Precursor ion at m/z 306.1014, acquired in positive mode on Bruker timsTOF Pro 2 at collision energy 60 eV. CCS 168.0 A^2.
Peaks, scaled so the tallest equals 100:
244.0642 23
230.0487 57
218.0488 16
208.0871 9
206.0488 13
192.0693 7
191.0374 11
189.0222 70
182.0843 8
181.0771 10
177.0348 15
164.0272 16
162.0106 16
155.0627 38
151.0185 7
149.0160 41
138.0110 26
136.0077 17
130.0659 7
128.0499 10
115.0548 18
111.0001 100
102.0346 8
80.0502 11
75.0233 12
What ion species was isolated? [M+H]+. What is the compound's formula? C15H16ClN3O2. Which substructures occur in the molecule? alcohol; benzene ring; piperidine; aryl chloride. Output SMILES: OC1CC(O)CN(c2ccc(-c3ccccc3Cl)nn2)C1.
